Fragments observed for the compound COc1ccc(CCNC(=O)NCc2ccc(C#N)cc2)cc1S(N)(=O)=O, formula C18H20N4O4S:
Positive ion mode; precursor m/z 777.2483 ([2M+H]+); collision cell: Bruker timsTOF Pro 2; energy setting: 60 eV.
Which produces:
116.050:100 131.061:36 133.077:64 214.054:15
